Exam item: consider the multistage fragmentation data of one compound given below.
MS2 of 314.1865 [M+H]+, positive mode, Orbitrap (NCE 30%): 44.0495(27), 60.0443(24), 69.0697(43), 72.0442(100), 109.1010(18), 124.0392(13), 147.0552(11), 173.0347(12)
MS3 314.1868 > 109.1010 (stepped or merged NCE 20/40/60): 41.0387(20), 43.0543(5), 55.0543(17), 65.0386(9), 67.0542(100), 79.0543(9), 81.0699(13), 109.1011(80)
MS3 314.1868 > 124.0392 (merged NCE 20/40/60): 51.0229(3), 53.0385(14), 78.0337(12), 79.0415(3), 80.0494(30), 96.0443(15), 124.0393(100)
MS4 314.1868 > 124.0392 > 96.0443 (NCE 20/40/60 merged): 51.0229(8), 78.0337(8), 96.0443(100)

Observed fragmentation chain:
C18H24N3O2+ -(C10H11N3O2)-> C8H13+
C18H24N3O2+ -(C12H18N2)-> C6H6NO2+ -(CO)-> C5H6NO+
{"formula": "C18H23N3O2", "smiles": "CN(CCC1CCCCC1)C(=O)c1cc(-c2cccnc2)on1"}
